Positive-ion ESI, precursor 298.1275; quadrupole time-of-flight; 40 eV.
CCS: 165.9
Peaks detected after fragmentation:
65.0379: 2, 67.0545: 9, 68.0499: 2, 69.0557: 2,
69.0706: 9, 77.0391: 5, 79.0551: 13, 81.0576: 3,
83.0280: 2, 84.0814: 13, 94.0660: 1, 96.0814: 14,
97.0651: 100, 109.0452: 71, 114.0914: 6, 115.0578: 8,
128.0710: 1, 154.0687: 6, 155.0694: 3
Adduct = [M+H]+
Precursor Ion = C15H21FNO2S+
Diagnostic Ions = 109.0452 = fluorobenzyl, 77.0391 = phenyl
Formula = C15H20FNO2S
Smiles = C(=O)(Cc1ccccc1F)NCC1(SC)CCOCC1
Name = 2-(2-fluorophenyl)-N-{[4-(methylsulfanyl)oxan-4-yl]methyl}acetamide
